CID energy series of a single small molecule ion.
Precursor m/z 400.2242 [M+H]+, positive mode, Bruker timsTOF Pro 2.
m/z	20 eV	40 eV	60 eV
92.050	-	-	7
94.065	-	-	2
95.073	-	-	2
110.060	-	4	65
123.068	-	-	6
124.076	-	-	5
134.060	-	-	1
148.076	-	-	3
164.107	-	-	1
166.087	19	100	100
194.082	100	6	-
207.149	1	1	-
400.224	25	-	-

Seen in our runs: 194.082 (C10H12NO3+) tops the low-energy scan, 166.087 (C9H12NO2+) tops the high-energy scan.
Question: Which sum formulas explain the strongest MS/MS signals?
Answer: 194.082 C10H12NO3+; 166.087 C9H12NO2+; 110.060 C6H8NO+
Question: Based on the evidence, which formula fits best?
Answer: C22H29N3O4
Question: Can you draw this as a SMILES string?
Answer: CCOc1ccccc1N1CCN(C(=O)C(C)(O)Cn2ccc(C)cc2=O)CC1
